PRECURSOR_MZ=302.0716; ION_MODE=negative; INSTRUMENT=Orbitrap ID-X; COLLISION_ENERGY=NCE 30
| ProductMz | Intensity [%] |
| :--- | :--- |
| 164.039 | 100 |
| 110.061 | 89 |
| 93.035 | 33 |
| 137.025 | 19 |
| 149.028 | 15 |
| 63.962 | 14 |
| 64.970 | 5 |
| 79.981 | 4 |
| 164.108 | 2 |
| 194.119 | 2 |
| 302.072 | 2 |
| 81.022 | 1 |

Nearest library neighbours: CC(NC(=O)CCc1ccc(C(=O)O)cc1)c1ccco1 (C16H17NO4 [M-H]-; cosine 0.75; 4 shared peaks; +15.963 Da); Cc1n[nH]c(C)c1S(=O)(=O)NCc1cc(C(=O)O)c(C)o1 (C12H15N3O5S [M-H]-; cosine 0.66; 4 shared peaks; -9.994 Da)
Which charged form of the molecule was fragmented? [M-H]-
Candidate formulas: C11H15FN3O4P (+1.5 ppm), C8H14ClN9S (+2.4 ppm), C8H16F3N5S2 (-3.5 ppm), C12H17NO6S (+4.0 ppm); 25 CHNOPSFCl formulas within 5 ppm
Assigned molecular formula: C12H17NO6S
Fragment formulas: 164.039 C5H10NO3S-, 110.061 C6H8NO-, 93.035 C6H5O-
Interpret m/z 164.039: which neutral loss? C7H6O3
Equivalents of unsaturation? 5
What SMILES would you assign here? Cc1oc(CNS(=O)(=O)CC2CCCO2)cc1C(=O)O
